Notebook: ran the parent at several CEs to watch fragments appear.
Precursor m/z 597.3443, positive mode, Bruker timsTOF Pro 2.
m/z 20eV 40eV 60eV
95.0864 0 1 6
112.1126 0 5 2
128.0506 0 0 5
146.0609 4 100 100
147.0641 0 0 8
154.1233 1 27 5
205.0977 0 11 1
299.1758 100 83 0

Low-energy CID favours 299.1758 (C18H23N2O2+), whereas high-energy CID favours 146.0609 (C9H8NO+).
Q: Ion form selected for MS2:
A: [2M+H]+
Q: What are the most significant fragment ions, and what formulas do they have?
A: 299.1758 C18H23N2O2+; 205.0977 C11H13N2O2+; 154.1233 C9H16NO+; 146.0609 C9H8NO+
Q: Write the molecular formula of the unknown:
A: C18H22N2O2
Q: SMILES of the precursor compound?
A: C1(=O)CC(CC(=O)NC2CC3(CCC3)C2)c2ccccc2N1
